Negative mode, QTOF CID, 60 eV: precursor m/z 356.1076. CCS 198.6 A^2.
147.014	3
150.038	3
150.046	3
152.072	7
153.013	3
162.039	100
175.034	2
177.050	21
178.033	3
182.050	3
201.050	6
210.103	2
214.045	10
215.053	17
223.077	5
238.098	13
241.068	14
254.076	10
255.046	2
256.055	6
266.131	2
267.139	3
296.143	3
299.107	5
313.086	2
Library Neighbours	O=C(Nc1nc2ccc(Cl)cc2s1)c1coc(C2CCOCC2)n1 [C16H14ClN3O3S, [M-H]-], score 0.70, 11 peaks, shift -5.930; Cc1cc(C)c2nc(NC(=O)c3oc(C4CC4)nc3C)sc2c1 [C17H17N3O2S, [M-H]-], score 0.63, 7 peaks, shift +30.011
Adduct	[M-H]-
Formula	C18H19N3O3S
Smiles	Cc1cc(C)c2nc(NC(=O)c3coc(C4CCOCC4)n3)sc2c1
